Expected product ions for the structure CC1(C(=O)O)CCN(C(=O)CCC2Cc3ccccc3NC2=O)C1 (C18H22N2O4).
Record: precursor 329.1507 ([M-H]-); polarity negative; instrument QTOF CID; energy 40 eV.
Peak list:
above 30% of base peak: 128.0711 146.0610 158.0614 | 5-30%: 144.0454 | below 5%: 85.0296 200.0735 285.1614
CCS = 174.7
